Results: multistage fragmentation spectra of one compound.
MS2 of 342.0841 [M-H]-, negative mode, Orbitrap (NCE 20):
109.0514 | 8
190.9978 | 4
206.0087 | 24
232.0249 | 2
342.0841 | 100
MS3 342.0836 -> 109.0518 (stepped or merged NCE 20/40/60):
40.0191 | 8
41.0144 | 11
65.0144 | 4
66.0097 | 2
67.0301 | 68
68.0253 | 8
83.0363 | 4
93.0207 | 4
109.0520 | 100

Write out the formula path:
C13H14F2N5O2S- -(C9H9F2NO2S)-> C4H5N4-
Formula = C13H15F2N5O2S
Name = 1-[3-(difluoromethyl)benzenesulfonyl]-4-(1H-1,2,4-triazol-3-yl)piperazine
Smiles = O=S(=O)(c1cccc(C(F)F)c1)N1CCN(c2ncn[nH]2)CC1
